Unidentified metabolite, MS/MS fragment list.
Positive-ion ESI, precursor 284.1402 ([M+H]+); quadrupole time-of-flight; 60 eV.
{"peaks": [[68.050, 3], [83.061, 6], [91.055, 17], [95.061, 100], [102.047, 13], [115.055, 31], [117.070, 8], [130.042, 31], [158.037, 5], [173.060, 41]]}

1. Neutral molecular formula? C16H17N3O2
2. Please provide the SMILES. CCc1ccc2occ(C(=O)NCc3ccnn3C)c2c1
